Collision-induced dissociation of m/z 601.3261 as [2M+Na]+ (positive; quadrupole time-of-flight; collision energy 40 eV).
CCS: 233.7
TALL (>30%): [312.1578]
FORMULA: C17H23NO3
